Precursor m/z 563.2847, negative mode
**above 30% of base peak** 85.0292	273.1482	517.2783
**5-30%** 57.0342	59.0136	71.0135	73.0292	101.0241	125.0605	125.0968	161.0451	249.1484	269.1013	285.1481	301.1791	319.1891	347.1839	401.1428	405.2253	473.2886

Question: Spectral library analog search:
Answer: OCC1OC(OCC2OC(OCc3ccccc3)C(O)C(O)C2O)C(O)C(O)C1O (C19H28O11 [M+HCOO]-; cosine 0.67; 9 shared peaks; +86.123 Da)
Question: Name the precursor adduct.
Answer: [M+HCOO]-
Question: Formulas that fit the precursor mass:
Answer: C23H49ClFN2O3PS (-1.8 ppm), C29H42O8 (-2.8 ppm), C20H47ClN6O3S2 (+4.9 ppm); 105 CHNOPSFCl formulas within 5 ppm
Question: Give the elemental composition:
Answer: C29H42O8
Question: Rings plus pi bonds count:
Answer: 9
Question: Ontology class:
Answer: Lipids and lipid-like molecules > Prenol lipids > Triterpenoids
Question: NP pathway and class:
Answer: Terpenoids > Steroids > Ecdysteroids
Question: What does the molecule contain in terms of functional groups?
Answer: lactone; ketone; alcohol; steroid-type tetracycle
Question: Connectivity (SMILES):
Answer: CC1OC(=O)C(C)C1CC(=O)C(C)(O)C1CCC2(O)C3=CC(=O)C4CC(O)C(O)CC4(C)C3CCC12C
Question: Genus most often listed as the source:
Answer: Ajuga
Question: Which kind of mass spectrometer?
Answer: Orbitrap ID-X, MSn scans merged into one pseudo-MS2
Question: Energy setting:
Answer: NCE 20/30/40/60 merged
